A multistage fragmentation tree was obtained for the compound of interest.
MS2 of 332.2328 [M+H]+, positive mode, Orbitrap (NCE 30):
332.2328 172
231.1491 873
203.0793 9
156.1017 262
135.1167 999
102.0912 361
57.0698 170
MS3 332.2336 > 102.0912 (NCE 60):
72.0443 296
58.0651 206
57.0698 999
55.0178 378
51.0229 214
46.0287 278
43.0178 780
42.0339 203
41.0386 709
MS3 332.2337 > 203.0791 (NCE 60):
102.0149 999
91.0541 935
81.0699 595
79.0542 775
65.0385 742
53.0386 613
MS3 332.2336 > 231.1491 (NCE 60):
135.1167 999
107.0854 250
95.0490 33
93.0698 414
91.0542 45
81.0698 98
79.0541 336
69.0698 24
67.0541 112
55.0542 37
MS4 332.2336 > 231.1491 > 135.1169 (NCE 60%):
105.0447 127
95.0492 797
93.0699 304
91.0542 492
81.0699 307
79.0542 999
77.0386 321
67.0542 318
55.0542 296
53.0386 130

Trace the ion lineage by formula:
C19H30N3O2+ -(C14H18N2O)-> C5H12NO+
C19H30N3O2+ -(C5H11NO)-> C14H19N2O+ -(C4H4N2O)-> C10H15+
FORMULA	C19H29N3O2
SMILES	CC(C)(C)C(=O)NCCc1nc(C23CC4CC(CC(C4)C2)C3)no1
